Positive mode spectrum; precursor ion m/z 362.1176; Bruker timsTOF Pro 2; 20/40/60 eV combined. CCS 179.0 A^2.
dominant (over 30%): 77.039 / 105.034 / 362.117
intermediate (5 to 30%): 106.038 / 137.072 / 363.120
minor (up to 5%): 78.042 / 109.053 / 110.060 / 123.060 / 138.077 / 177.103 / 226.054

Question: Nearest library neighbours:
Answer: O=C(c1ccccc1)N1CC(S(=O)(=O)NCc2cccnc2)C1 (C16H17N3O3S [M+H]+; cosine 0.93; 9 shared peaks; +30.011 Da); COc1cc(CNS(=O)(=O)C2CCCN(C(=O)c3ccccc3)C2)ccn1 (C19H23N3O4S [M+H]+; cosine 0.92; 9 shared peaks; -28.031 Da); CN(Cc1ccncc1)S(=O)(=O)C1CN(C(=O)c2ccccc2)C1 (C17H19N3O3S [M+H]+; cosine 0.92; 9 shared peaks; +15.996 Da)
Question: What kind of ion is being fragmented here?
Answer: [M+H]+
Question: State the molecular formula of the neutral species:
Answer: C17H19N3O4S
Question: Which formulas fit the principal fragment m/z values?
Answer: 226.054 C10H12NO3S+; 137.072 C7H9N2O+; 109.053 C6H7NO+; 105.034 C7H5O+; 77.039 C6H5+
Question: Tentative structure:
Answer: COc1cc(CNS(=O)(=O)C2CN(C(=O)c3ccccc3)C2)ccn1
Question: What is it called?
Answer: 1-benzoyl-N-[(2-methoxypyridin-4-yl)methyl]azetidine-3-sulfonamide
